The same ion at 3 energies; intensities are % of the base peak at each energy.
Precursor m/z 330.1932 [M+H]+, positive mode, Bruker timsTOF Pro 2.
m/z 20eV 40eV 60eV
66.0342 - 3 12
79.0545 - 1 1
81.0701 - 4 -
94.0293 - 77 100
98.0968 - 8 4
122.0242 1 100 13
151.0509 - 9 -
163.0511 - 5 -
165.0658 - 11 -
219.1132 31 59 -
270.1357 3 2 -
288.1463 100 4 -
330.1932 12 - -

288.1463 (C14H18N5O2+) is most intense at low collision energy but is overtaken by 94.0293 (C5H4NO+) at high collision energy.
- Identify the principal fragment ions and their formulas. 288.1463 C14H18N5O2+; 219.1132 C12H15N2O2+; 165.0658 C8H9N2O2+; 122.0242 C6H4NO2+; 94.0293 C5H4NO+; 66.0342 C4H4N+
- Which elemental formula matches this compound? C17H23N5O2
- What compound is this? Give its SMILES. CC(C)Oc1cccc(C(=O)N2CCCC(Cn3cncn3)C2)n1
- Which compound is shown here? 2-(propan-2-yloxy)-6-{3-[(1H-1,2,4-triazol-1-yl)methyl]piperidine-1-carbonyl}pyridine
